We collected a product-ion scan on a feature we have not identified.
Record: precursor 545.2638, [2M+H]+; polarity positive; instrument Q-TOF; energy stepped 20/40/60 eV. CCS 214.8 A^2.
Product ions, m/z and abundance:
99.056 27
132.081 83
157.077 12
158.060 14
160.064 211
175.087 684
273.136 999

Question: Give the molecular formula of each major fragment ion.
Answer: 273.136 C14H17N4O2+; 175.087 C10H11N2O+; 132.081 C9H10N+
Question: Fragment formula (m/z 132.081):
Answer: C9H10N+
Question: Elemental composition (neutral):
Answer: C14H16N4O2
Question: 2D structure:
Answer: C(Nc1cccc2c1CCNC2=O)c1nc(CC)no1
